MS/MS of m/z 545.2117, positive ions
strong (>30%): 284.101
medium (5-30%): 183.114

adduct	[2M+Na]+
neutral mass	261.1113
formula	C13H15N3O3
fragments	284.101 C13H15N3NaO3+
instrument	Bruker timsTOF Pro 2
collision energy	60 eV
ccs	245.1
